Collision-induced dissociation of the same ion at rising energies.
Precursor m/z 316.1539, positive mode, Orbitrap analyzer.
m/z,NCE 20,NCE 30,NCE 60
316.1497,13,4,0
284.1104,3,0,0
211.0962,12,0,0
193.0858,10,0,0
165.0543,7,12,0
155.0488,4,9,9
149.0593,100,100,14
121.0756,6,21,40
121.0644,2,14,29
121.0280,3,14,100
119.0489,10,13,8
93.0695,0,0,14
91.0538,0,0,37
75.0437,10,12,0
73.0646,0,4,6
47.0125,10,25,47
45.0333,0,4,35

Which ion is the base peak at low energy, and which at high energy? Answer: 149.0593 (C9H9O2+) and 121.0280 (C7H5O2+), respectively.
adduct: [M+H]+
formula: C18H21NO4
smiles: COc1ccc(C2(CNC(=O)c3ccco3)CCOCC2)cc1
